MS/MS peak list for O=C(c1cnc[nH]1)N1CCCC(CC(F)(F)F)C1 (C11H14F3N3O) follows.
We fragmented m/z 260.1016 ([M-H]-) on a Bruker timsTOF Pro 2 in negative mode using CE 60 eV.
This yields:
strong (>30%): 65.015 [C3HN2-] 66.022 [C3H2N2-] 67.031 94.018 [C4H2N2O-] 106.067 [C7H8N-] 113.016 134.036 [C6H4N3O-] 157.028
medium (5-30%): 65.016 66.024 91.030 117.053 [C6H7F2-] 134.042 142.047 157.031
CCS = 155.2
